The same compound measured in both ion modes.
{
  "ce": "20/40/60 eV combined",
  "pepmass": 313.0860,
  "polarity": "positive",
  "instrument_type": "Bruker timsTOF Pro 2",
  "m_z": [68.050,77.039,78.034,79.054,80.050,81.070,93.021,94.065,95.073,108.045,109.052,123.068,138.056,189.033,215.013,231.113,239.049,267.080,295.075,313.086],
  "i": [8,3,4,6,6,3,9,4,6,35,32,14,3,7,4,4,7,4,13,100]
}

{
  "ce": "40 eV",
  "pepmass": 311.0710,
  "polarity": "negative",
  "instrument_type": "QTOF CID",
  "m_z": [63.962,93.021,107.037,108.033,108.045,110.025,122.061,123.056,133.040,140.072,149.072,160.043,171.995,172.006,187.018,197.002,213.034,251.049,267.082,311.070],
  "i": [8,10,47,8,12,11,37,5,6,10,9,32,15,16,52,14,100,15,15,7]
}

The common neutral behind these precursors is 312.0787 from 313.0860 as [M+H]+; 312.0783 from 311.0710 as [M-H]-.
Formula: C13H16N2O5S
Fragments: from the [M+H]+ precursor, 295.075 C13H15N2O4S+, 123.068 C7H9NO+, 109.052 C6H7NO+, 108.045 C6H6NO+, 93.021 C5H3NO+
Name: 7-[(5-methoxypyridin-3-yl)sulfonyl]-7-azabicyclo[2.2.1]heptane-2-carboxylic acid
Smiles: COc1cncc(S(=O)(=O)N2C3CCC2C(C(=O)O)C3)c1
